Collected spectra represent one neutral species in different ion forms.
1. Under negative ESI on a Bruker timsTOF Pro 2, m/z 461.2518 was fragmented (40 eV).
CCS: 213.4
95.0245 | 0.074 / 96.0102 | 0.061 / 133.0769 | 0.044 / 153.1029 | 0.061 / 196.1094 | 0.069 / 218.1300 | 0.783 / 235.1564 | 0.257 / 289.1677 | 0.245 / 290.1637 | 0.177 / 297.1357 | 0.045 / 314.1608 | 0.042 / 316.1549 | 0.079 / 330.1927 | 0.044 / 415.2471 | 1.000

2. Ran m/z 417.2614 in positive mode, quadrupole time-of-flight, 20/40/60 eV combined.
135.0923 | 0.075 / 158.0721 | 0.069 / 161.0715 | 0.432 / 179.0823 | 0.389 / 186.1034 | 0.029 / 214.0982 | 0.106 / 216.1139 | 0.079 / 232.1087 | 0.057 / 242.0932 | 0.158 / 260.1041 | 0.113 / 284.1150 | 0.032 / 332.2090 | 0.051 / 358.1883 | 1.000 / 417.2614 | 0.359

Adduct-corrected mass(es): 416.2536 from 461.2518 as [M+HCOO]-, 416.2541 from 417.2614 as [M+H]+.
Neutral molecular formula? C21H32N6O3
Can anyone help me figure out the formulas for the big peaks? from the [M+HCOO]- precursor, 415.2471 C21H31N6O3-; 289.1677 C15H21N4O2-; 235.1564 C12H19N4O-; 218.1300 C12H16N3O-; 95.0245 C4H3N2O-
SMILES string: CC(C)NC(=O)c1cnn2c1CC(CNC(=O)CCc1nc(C(C)(C)C)no1)CC2
